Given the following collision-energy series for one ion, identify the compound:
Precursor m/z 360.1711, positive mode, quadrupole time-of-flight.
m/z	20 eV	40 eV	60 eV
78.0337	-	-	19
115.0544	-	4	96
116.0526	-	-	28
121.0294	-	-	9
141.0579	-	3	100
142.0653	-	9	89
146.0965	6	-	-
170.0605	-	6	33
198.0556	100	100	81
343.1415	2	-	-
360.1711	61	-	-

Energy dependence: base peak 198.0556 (C12H8NO2+) at low CE -> 141.0579 (C10H7N+) at high CE.
Q: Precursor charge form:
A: [M+H]+
Q: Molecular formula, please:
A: C22H21N3O2
Q: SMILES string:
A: NC1CN(C(=O)c2ccc(Oc3cccnc3)cc2)CC1c1ccccc1
Q: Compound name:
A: (3S,4R)-4-phenyl-1-[4-(pyridin-3-yloxy)benzoyl]pyrrolidin-3-amine
